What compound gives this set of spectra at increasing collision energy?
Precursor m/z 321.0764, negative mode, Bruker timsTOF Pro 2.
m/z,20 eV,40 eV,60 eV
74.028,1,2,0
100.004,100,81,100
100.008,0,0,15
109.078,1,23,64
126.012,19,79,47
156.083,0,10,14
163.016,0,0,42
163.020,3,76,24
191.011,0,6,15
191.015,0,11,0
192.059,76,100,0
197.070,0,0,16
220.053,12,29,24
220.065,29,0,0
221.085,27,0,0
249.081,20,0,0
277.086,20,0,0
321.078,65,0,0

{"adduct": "[M-H]-", "fragments": "277.086 C13H14ClN4O-, 220.065 C11H11ClN3-, 191.011 C8H4ClN4-, 100.004 C3H2NO3-", "formula": "C14H15ClN4O3", "smiles": "CCCc1c(C(=O)NCC(=O)O)nnn1-c1cccc(Cl)c1"}
